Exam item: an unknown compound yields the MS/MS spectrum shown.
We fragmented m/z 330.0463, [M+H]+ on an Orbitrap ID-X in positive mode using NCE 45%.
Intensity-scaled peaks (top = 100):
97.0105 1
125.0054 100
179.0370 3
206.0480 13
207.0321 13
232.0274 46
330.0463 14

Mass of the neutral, [M+H]+ basis: 330.0463 - 1.0073 = 329.0390 Da
Candidates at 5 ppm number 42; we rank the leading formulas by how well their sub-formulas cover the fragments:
C16H12ClN3OS +0.2 ppm, 100%
C13H15NO5S2 -0.4 ppm, 100%
C15H12N3O2PS +0.7 ppm, 100%
Explained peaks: C16H12ClN3OS ties C13H15NO5S2. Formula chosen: C16H12ClN3OS (+0.2 ppm, RDBE 12).
Sub-formulas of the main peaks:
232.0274 C11H7ClN3O+, loss of C5H6S
206.0480 C10H9ClN3+, loss of C6H4OS
125.0054 C6H5OS+, loss of C10H8ClN3
Observed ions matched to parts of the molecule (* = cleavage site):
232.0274 *C(=O)Nc1cnc(-c2ccc(Cl)cc2)nc1
206.0480 *Nc1cnc(-c2ccc(Cl)cc2)nc1
125.0054 *C(=O)c1sccc1C
Conclusion: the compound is Cc1ccsc1C(=O)Nc1cnc(-c2ccc(Cl)cc2)nc1, formula C16H12ClN3OS.
